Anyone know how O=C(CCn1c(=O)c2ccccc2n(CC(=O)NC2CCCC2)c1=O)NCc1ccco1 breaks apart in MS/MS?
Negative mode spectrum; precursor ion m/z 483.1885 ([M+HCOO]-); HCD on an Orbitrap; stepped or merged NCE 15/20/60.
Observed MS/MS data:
41.9980 6 CNO-
44.9977 45
132.0448 10 C8H6NO-
161.0347 60 C8H5N2O2-
175.0504 76 C9H7N2O2-
286.1194 24 C15H16N3O3-
326.1146 19
437.1833 100
